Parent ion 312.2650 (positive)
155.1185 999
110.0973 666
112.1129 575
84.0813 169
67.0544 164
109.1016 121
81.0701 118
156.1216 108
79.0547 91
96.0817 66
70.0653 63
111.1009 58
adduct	[M+H]+
candidate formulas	C17H33N3O2 (+1.4 ppm), C10H30FN9O (+6.4 ppm), C15H32F3N3 (+9.3 ppm)
formula	C17H33N3O2
fragments	155.1185 C8H15N2O+, 112.1129 C7H14N+, 110.0973 C7H12N+, 84.0813 C5H10N+, 67.0544 C5H7+
groups	methoxy; tertiary amine; urea; piperidine
smiles	COCCC1(CNC(=O)NCC2CCCN(C)C2)CCCC1
instrument	Bruker timsTOF Pro 2
collision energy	60 eV
ccs	179.0
